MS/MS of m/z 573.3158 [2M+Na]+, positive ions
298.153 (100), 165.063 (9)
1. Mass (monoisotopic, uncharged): 275.1634
2. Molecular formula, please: C15H21N3O2
3. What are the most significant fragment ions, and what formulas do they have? 298.153 C15H21N3NaO2+, 165.063 C6H10N2NaO2+
4. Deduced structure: CC(C)(CNC(=O)NC1CC1c1ccccc1)C(N)=O
5. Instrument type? Bruker timsTOF Pro 2
6. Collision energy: 60 eV
7. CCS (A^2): 247.2
